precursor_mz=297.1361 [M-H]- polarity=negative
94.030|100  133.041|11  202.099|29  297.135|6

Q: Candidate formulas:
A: C16H18N4O2 (+1.3 ppm), C13H22ClF3N2 (+3.4 ppm), C14H23N2O3P (-4.2 ppm), C11H18F4N4O (+5.7 ppm), C10H23ClN4O4 (+8.7 ppm); 28 CHNOPSFCl formulas within 10 ppm
Q: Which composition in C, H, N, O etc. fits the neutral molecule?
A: C16H18N4O2
Q: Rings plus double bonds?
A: 10
Q: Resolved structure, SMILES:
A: C(=O)(Nc1cnccc1C)N1CCC(Oc2cccnc2)C1
Q: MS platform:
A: Bruker timsTOF Pro 2
Q: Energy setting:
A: 20 eV
Q: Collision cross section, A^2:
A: 175.7
